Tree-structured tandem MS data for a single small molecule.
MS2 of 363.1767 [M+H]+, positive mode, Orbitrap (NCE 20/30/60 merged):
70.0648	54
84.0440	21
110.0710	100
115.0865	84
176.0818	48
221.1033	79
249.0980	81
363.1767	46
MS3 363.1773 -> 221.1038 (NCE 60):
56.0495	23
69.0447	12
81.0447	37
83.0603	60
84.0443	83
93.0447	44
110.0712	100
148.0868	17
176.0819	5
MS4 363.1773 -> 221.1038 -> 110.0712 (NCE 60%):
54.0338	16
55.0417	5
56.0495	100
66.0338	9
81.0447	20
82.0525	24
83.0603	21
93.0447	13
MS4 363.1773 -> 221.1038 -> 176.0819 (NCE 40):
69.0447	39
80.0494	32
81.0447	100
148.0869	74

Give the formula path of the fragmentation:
C16H23N6O4+ -(C6H10N2O2)-> C10H13N4O2+ -(C5H5NO2)-> C5H8N3+
C16H23N6O4+ -(C6H10N2O2)-> C10H13N4O2+ -(CH3NO)-> C9H10N3O+
Q: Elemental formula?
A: C16H22N6O4
Q: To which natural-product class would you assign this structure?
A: Amino acids and Peptides; Small peptides
Q: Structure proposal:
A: NC(=O)C1CCCN1C(=O)C(Cc1cnc[nH]1)NC(=O)C1CCC(=O)N1
Q: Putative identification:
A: protirelin
Q: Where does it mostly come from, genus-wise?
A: Homo
